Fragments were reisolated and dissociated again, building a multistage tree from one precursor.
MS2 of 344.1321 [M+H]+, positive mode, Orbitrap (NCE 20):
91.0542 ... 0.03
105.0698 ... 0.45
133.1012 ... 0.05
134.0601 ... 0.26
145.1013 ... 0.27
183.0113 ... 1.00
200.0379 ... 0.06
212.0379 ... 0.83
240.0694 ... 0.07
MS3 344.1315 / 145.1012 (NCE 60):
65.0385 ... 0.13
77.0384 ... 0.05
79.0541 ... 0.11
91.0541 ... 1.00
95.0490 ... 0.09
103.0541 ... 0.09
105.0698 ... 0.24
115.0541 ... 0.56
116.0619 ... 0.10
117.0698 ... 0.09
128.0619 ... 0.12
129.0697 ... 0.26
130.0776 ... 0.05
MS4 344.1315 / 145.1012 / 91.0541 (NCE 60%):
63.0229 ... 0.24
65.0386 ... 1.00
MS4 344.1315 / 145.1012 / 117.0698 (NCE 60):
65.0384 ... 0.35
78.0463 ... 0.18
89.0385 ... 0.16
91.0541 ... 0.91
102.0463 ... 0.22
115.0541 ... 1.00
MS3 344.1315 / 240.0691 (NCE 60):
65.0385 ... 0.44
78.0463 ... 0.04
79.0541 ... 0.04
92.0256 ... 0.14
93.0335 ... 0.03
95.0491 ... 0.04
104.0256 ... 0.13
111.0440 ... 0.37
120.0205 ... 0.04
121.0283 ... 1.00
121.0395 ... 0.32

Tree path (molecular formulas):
C19H22NO3S+, minus C8H9NO3S gives C11H13+, minus C4H6 gives C7H7+
C19H22NO3S+, minus C8H9NO3S gives C11H13+, minus C2H4 gives C9H9+
C19H22NO3S+, minus C8H8 gives C11H14NO3S+
FORMULA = C19H21NO3S
SMILES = c1ccccc1C1N(C(=O)c2ccc(S(C)(=O)=O)cc2)CC1(C)C
